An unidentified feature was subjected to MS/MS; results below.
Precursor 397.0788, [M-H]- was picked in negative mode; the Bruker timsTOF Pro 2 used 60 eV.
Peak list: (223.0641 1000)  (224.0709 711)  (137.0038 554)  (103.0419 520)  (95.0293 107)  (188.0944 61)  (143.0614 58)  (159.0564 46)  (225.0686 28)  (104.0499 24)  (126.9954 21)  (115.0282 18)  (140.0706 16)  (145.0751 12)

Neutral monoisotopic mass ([M-H]-): 397.0788 + 1.0073 = 398.0861 Da
Of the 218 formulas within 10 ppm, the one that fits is C18H20ClFN2O3S (-1.6 ppm, RDBE 9).
Peak-by-peak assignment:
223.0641 C11H12ClN2O-, loss of C7H7FO2S
159.0564 C9H7N2O-, loss of C9H12ClFO2S
143.0614 C9H7N2-, loss of C9H12ClFO3S
Q: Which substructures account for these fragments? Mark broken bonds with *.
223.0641 *Nc1ccc(Cl)c(CN2CCOCC2)c1
Output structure O=S(=O)(Cc1cccc(F)c1)Nc1ccc(Cl)c(CN2CCOCC2)c1, formula C18H20ClFN2O3S.
